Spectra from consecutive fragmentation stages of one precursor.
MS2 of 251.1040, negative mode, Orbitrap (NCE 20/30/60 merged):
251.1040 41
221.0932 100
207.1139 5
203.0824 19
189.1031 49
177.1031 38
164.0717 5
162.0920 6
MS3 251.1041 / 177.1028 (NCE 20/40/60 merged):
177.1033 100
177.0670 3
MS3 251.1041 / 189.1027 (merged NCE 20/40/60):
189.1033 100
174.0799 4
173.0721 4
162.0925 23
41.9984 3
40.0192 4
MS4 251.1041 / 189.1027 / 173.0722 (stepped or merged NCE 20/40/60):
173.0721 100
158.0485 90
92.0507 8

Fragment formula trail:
C12H15N2O4-, minus C2H2O3 gives C10H13N2O-
C12H15N2O4-, minus CH2O3 gives C11H13N2O-, minus CH4 gives C10H9N2O-
- So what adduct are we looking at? [M-H]-
- Anyone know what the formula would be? C12H16N2O4
- Give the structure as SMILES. CN(C)c1cccc(C(=O)NC(CO)C(=O)O)c1
